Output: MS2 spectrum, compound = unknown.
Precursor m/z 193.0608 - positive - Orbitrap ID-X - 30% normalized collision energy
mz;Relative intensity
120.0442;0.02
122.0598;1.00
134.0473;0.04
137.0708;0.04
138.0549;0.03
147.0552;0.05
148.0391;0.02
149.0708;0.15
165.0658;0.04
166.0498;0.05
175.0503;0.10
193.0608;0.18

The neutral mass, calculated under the [M+H]+ assumption, is 193.0608 - 1.0073 = 192.0535 Da.
5 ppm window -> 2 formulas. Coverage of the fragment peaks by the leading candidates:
C9H8N2O3 +0.2 ppm, 100%
C7H10F2N2S +1.3 ppm, 3%
With C9H8N2O3, the peak at m/z 149.0708 becomes C8H9N2O+; with C7H10F2N2S it stays unassigned.
In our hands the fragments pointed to C9H8N2O3: +0.2 ppm, RDBE 7.
Subformula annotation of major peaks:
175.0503 C9H7N2O2+, loss of water (H2O)
165.0658 C8H9N2O2+, loss of carbon monoxide (CO)
149.0708 C8H9N2O+, loss of carbon dioxide (CO2)
147.0552 C8H7N2O+, loss of formic acid (or H2O + CO) (CH2O2)
134.0473 C7H6N2O+, loss of C2H3O2
Parts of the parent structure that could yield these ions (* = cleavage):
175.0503 *C(=O)c1cnn2cc(OC)ccc12
149.0708 *c1cnn2cc(OC)ccc12
147.0552 *c1cnn2cc(OC)ccc12
134.0473 *Oc1ccc2c(*)cnn2c1
With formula C9H8N2O3, the structure that explains the spectrum is COc1ccc2c(C(=O)O)cnn2c1.
